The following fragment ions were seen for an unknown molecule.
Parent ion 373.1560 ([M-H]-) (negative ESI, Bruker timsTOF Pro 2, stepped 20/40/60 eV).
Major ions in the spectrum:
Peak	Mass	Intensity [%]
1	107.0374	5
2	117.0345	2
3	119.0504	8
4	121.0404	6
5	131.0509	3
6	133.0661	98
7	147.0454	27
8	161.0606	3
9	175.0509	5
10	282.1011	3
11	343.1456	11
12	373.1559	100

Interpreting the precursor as [M-H]- gives M = 373.1560 + 1.0073, i.e. 374.1633 Da.
There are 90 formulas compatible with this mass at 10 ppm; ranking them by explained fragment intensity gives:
C23H22N2O3 +0.6 ppm, 100%
C16H22N8OS -1.2 ppm, 100%
C13H20F2N8O3 +1.7 ppm, 100%
C17H28Cl2N4O -2.0 ppm, 100%
C15H26N4O5S +2.4 ppm, 100%
Fragment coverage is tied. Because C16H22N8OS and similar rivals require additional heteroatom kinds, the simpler C23H22N2O3 is chosen (+0.6 ppm; RDBE 14).
Given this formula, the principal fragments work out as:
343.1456 C22H19N2O2-, loss of formaldehyde (CH2O)
175.0509 C9H7N2O2-, loss of C14H14O
161.0606 C10H9O2-, loss of C13H12N2O
147.0454 C9H7O2-, loss of C14H14N2O
133.0661 C9H9O-, loss of C14H12N2O2
131.0509 C9H7O-, loss of C14H14N2O2
121.0404 C6H5N2O-, loss of C17H16O2
119.0504 C8H7O-, loss of C15H14N2O2
107.0374 C6H5NO-, loss of C17H16NO2
For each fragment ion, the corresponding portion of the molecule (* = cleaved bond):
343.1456 *c1ccccc1CC(*)C(=O)NCc1ccnc(OCc2ccccc2)c1
161.0606 *C(=O)C1COc2ccccc2C1
133.0661 *C1COc2ccccc2C1
131.0509 *C1COc2ccccc2C1
Spectrum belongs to N-{[2-(benzyloxy)pyridin-4-yl]methyl}-3,4-dihydro-2H-1-benzopyran-3-carboxamide (C23H22N2O3); structure given as O=C(NCc1ccnc(OCc2ccccc2)c1)C1COc2ccccc2C1.
